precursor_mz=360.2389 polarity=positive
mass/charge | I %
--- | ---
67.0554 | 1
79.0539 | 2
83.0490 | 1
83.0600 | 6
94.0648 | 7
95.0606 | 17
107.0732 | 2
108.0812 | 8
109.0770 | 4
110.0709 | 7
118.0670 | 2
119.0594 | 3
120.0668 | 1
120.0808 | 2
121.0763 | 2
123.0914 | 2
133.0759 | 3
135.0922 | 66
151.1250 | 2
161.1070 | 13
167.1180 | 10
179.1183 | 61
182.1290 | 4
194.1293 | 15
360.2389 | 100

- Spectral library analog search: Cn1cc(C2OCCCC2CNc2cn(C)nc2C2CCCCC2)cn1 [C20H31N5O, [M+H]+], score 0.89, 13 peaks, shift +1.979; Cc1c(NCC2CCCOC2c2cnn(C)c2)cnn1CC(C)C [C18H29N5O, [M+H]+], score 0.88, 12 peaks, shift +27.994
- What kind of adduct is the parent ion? [M+H]+
- What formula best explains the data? C19H29N5O2
- What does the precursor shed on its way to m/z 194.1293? C9H14N2O
- What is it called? 5-methyl-N-{[(2R,3S)-2-(1-methyl-1H-pyrazol-4-yl)oxan-3-yl]methyl}-1-(oxan-4-yl)-1H-pyrazol-4-amine
- Compound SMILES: Cc1c(NCC2CCCOC2c2cnn(C)c2)cnn1C1CCOCC1
- Instrument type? Bruker timsTOF Pro 2
- Which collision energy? stepped 20/40/60 eV
- Collision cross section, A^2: 195.1
